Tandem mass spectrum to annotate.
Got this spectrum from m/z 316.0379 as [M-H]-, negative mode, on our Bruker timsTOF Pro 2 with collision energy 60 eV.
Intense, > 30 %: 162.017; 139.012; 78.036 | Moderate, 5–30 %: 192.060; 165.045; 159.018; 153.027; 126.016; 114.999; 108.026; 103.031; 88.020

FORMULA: C12H10F3N3O2S
NAME: N-[(pyridin-3-yl)methyl]-5-(trifluoromethyl)pyridine-2-sulfonamide
SMILES: c1ccncc1CNS(=O)(=O)c1ccc(C(F)(F)F)cn1
